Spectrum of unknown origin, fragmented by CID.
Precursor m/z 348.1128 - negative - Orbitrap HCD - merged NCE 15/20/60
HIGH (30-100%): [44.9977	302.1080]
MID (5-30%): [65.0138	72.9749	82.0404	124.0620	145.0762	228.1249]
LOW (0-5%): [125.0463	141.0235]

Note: [M+HCOO]- assumed; M = 348.1128 - 44.9982 = 303.1146 Da.
Filtering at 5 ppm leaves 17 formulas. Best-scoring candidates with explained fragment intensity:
C10H22FNO6S -1.9 ppm, 84%
C14H17N5OS -2.6 ppm, 100%
C8H16F3N5O4 -2.8 ppm, 77%
C15H23Cl2NO -3.5 ppm, 73%
C9H20F2N3O4P -4.5 ppm, 83%
Highest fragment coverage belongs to C14H17N5OS, which deviates by -2.6 ppm and has RDBE 9.
Observed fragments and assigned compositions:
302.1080 C14H16N5OS-, loss of formic acid from the adduct (CH2O2)
141.0235 C4H5N4S-, loss of C11H13NO3
72.9749 C2HOS-, loss of C13H17N5O2
These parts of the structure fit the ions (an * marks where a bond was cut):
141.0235 *Sc1nc(N)cc(N)n1
72.9749 *SCC(*)=O
All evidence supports C14H17N5OS with the connectivity CC(NC(=O)CSc1nc(N)cc(N)n1)c1ccccc1.
